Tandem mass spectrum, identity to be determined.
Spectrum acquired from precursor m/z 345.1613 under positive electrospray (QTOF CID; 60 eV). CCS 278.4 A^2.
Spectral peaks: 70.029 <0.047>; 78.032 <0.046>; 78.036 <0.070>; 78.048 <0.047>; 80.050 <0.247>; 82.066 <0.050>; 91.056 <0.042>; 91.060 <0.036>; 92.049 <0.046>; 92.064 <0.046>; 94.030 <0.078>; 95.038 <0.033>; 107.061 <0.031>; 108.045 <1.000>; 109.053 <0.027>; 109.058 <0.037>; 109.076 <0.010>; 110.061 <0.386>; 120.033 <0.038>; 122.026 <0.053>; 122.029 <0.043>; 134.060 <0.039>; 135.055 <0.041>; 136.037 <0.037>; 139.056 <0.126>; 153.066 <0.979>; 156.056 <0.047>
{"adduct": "[M+H]+", "formula": "C19H21FN2O3", "groups": "amide; benzene ring; pyridine; aryl fluoride", "name": "N-{1-[4-(cyclopropylmethoxy)-3-fluorophenyl]ethyl}-1-methyl-6-oxo-1,6-dihydropyridine-3-carboxamide", "smiles": "CC(NC(=O)c1ccc(=O)n(C)c1)c1ccc(OCC2CC2)c(F)c1"}
